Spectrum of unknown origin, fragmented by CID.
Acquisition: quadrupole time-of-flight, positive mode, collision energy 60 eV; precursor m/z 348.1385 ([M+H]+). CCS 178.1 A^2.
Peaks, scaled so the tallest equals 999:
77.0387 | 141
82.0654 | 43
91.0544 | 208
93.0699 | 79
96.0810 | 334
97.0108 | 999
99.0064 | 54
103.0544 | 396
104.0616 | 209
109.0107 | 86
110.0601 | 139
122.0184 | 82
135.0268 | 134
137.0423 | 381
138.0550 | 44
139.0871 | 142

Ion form [M+H]+; neutral M computed as 348.1385 - 1.0073 = 347.1312.
Elemental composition C17H21N3O3S (+2.5 ppm, RDBE 9), picked from 73 formulas within 10 ppm.
Major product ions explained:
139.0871 C7H11N2O+, loss of C10H11NO2S
137.0423 C8H9S+, loss of C9H13N3O3
135.0268 C8H7S+, loss of C9H15N3O3
122.0184 C7H6S+, loss of C10H16N3O3
110.0601 C6H8NO+, loss of C11H14N2O2S
109.0107 C6H5S+, loss of C11H17N3O3
97.0108 C5H5S+, loss of C12H17N3O3
96.0810 C6H10N+, loss of C11H12N2O3S
77.0387 C6H5+, loss of C11H17N3O3S
Possible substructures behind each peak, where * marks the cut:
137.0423 *CCCC(*)c1ccsc1
135.0268 *CCCC(*)c1ccsc1
122.0184 *CCC(*)c1ccsc1
109.0107 *CC(*)c1ccsc1
Taken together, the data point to CC1(C2CC2)NC(=O)N(CC(=O)N2CCCC2c2ccsc2)C1=O (C17H21N3O3S).
